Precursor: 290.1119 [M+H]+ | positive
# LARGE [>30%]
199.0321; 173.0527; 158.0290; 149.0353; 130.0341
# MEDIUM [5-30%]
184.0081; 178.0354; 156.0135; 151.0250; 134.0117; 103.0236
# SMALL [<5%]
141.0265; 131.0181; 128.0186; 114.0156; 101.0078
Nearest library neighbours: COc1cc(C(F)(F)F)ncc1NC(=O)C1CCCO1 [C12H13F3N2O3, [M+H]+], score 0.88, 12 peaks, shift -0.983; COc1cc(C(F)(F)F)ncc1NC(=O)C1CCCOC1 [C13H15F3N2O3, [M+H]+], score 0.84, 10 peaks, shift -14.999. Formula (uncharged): C12H14F3N3O2. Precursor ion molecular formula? C12H15F3N3O2+. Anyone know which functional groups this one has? methoxy, urea, pyridine, trifluoromethyl. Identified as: 3-(cyclopropylmethyl)-1-[4-methoxy-6-(trifluoromethyl)pyridin-3-yl]urea. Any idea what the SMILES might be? COc1cc(C(F)(F)F)ncc1NC(=O)NCC1CC1. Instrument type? Bruker timsTOF Pro 2. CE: 60 eV. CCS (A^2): 165.6.
